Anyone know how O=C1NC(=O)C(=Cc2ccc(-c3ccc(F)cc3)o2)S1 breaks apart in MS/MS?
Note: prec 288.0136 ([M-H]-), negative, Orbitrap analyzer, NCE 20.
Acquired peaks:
41.9983 / 20% <CNO->; 185.0410 / 2% <C12H6FO->; 217.0125 / 69% <C12H6FOS->; 288.0128 / 100% <C14H7FNO3S->
